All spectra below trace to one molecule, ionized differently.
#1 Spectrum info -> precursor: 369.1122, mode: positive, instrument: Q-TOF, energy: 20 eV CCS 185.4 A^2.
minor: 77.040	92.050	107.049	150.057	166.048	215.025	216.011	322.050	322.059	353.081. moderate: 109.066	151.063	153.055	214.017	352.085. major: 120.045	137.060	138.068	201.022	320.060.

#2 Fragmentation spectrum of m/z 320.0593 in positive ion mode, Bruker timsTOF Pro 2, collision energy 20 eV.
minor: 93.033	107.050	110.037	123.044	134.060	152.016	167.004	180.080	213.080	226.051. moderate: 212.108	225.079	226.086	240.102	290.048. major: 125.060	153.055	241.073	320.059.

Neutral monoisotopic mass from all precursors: 351.0784 from 369.1122 as [M+NH4]+, 351.0782 from 320.0593 as [M+H-CH3OH]+.
1. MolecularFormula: C16H17NO6S
2. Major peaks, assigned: from the [M+NH4]+ precursor, 320.060 C15H14NO5S+; 201.022 C8H9O4S+; 138.068 C8H10O2+; 137.060 C8H9O2+; 120.045 C7H6NO+
3. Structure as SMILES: COC(=O)c1cccc(NS(=O)(=O)c2cc(OC)ccc2OC)c1
